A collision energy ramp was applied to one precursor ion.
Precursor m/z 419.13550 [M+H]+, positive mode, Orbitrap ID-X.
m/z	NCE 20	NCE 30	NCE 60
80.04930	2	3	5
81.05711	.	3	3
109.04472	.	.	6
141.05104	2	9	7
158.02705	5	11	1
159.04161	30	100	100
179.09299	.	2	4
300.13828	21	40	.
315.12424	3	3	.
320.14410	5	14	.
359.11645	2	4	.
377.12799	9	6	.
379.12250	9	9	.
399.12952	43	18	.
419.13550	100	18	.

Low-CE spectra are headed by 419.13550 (C17H22F3N4O3S+); high-CE spectra are headed by 159.04161 (C8H6F3+).
1. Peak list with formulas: 399.12952 C17H21F2N4O3S+; 159.04161 C8H6F3+
2. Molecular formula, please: C17H21F3N4O3S
3. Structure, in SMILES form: Cn1c(C2CCN(S(C)(=O)=O)CC2)nn(Cc2cccc(C(F)(F)F)c2)c1=O
